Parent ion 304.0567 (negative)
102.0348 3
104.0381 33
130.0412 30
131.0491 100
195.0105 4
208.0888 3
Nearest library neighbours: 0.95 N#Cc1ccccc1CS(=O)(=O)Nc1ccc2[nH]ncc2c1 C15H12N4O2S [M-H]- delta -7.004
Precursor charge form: [M-H]-
Chemical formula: C14H12FN3O2S
Precursor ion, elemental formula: C14H11FN3O2S-
Ring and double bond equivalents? 10
Structure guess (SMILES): O=S(=O)(Cc1ccccc1F)Nc1ccc2[nH]ncc2c1
Instrument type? Bruker timsTOF Pro 2
Which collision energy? 40 eV
Collision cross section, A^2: 166.4
